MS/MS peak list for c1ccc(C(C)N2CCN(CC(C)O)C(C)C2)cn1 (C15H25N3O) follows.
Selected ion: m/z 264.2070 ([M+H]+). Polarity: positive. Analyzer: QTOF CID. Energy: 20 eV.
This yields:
mz  INTENSITY  annotation
106.066  36  C7H8N+
108.081  49  C7H10N+
113.108  12  C6H13N2+
114.115  5  C6H14N2+
141.139  4  C8H17N2+
157.134  57  C8H17N2O+
159.150  50  C8H19N2O+
264.207  100  C15H26N3O+
Collision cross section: 166.5
